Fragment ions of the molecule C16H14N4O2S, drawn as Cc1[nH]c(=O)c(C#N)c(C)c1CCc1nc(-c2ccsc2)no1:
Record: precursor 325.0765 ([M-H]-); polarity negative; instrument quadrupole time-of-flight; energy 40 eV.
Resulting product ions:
107.991 7
123.002 6 C5H3N2S-
133.040 7 C7H5N2O-
145.041 7 C8H5N2O-
159.057 23 C9H7N2O-
160.064 43 C9H8N2O-
165.013 100 C7H5N2OS-
173.072 44 C10H9N2O-
188.046 47
254.036 2
